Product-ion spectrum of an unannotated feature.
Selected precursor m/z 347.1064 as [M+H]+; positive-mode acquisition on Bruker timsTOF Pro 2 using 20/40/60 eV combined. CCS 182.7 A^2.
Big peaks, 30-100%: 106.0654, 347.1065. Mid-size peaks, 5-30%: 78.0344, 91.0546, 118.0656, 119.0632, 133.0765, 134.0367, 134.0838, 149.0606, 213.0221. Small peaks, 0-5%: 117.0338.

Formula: C17H18N2O4S
Smiles: c1(C)ccc(S(=O)(=O)N2CC(c3ccccn3)C2)cc1C(=O)OC
